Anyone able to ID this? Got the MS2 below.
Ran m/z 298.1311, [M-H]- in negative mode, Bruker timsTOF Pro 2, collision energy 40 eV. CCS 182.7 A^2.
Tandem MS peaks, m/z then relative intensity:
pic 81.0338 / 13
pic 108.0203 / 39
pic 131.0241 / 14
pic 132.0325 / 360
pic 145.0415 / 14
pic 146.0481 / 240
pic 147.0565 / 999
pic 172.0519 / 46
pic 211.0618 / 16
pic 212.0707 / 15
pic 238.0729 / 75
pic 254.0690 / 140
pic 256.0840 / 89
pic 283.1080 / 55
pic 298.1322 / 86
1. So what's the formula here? C15H17N5O2
2. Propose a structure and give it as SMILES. CC(C)n1ccc(NC(=O)c2ccc3[nH]c(=O)n(C)c3c2)n1
